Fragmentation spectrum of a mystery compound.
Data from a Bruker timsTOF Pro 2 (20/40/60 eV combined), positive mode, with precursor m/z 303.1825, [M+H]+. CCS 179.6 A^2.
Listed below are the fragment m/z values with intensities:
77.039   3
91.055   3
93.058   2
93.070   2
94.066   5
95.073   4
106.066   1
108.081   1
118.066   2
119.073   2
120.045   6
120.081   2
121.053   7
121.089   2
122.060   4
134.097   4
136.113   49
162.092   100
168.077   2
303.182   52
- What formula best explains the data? C16H22N4O2
- Identify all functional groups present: amide; methoxy; pyrazole
- Report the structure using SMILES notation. COCCn1cc(NC(=O)c2cc(C)n(C3CC3)c2C)cn1
